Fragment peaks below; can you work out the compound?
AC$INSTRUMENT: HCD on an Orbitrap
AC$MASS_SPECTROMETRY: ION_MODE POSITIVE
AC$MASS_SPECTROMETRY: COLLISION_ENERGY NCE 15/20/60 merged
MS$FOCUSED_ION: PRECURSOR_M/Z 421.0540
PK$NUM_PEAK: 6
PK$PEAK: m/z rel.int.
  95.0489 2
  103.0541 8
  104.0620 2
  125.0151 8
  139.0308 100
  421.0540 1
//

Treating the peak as [M+H]+ leaves a neutral of 421.0540 - 1.0073 = 420.0467 Da.
Elemental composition C20H18Cl2N2O2S (+0.3 ppm, RDBE 12), picked from 158 formulas within 5 ppm.
Going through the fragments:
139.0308 C8H8Cl+, loss of C12H11ClN2O2S
125.0151 C7H6Cl+, loss of C13H13ClN2O2S; chlorobenzyl
103.0541 C8H7+, loss of C12H12Cl2N2O2S
Each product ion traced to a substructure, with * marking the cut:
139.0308 *Cc1ccc(Cl)cc1C
103.0541 *Cc1ccc(*)cc1C
Hence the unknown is Cc1cc(Cl)ccc1CN(Cc1ccc(Cl)cc1)Cc1ccc([N+](=O)[O-])s1, corresponding to C20H18Cl2N2O2S.
